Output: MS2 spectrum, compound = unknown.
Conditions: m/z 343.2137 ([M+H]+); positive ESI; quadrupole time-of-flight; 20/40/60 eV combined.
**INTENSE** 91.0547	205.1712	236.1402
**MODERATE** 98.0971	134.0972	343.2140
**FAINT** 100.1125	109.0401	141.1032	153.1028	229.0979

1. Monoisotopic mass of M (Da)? 342.2056
2. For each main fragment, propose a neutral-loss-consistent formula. 236.1402 C12H18N3O2+, 205.1712 C13H21N2+, 134.0972 C9H12N+, 98.0971 C6H12N+, 91.0547 C7H7+
3. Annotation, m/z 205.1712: C13H21N2+
4. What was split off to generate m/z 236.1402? C7H9N
5. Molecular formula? C19H26N4O2
6. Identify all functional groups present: tertiary amine, urea, benzene ring, piperazine
7. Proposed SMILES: Cc1noc(C)c1NC(=O)N1CCN(Cc2ccccc2)C(C)(C)C1
